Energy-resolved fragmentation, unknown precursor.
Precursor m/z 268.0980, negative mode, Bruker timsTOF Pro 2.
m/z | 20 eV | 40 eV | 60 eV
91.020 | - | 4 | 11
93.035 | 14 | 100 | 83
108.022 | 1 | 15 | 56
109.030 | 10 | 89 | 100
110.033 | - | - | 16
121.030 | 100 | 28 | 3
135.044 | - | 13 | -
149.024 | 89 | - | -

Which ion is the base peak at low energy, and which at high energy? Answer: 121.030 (C7H5O2-) and 109.030 (C6H5O2-), respectively.
{"adduct": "[M-H]-", "fragments": "149.024 C8H5O3-, 135.044 C8H7O2-, 121.030 C7H5O2-, 109.030 C6H5O2-, 108.022 C6H4O2-, 93.035 C6H5O-, 91.020 C6H3O-", "formula": "C16H15NO3", "smiles": "Cc1cccc(NC(=O)C2COc3ccccc3O2)c1", "name": "N-(3-methylphenyl)-2,3-dihydro-1,4-benzodioxine-2-carboxamide"}
